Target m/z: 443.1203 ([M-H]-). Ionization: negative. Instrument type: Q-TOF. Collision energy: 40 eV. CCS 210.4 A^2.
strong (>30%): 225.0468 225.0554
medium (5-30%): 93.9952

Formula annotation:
C21H24N4O3S2
Tentative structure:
CS(=O)(=O)N1CCC(CNC(=O)c2cn(-c3ccccc3)nc2-c2cccs2)CC1
